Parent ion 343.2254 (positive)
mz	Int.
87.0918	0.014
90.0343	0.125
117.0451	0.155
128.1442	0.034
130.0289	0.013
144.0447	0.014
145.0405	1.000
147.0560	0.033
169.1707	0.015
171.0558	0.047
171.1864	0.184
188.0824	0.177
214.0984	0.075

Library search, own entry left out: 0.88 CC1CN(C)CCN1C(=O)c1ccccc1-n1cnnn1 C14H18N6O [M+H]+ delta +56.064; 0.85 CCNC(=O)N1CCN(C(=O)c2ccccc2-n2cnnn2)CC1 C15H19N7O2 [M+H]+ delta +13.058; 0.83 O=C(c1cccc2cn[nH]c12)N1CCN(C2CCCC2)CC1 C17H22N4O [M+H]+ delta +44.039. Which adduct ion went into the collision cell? [M+H]+. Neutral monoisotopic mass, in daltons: 342.2168. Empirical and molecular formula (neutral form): C18H26N6O. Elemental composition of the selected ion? C18H27N6O+. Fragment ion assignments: 171.1864 C10H23N2+; 128.1442 C8H18N+; 90.0343 C6H4N+. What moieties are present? amide, tertiary amine, benzene ring, piperazine. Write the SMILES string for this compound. CC(C)(C)CCN1CCN(C(=O)c2ccccc2-n2cnnn2)CC1. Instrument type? Bruker timsTOF Pro 2. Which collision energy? 40 eV. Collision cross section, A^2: 182.5.
